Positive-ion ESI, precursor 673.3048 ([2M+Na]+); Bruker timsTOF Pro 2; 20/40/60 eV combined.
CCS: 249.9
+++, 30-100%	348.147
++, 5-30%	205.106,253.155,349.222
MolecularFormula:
C14H23N5O2S
Fragmentation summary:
348.147 C14H23N5NaO2S+, 205.106 C8H14N4NaO+
Q: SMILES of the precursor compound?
CCn1cnnc1C1CN(C(=O)NCC2CCCS2)CCO1
